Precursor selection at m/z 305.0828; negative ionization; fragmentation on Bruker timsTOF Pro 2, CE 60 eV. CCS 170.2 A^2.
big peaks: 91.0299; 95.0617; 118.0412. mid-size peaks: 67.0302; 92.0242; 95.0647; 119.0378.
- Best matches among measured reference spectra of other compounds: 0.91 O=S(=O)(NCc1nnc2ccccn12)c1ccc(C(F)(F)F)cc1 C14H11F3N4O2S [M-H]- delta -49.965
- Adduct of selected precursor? [M-H]-
- Formula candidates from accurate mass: C12H14N6O2S (+0.6 ppm), C9H21ClFN2O4P (-3.5 ppm), C9H13ClF2N8 (-6.2 ppm), C14H14F4O3 (+7.1 ppm); 61 CHNOPSFCl formulas within 10 ppm
- What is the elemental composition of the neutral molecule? C12H14N6O2S
- Predicted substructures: sulfonamide; pyridine; pyrazole
- Which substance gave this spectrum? 1-ethyl-N-({[1,2,4]triazolo[4,3-a]pyridin-3-yl}methyl)-1H-pyrazole-4-sulfonamide
- Identify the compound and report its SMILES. CCn1cc(S(=O)(=O)NCc2nnc3ccccn23)cn1
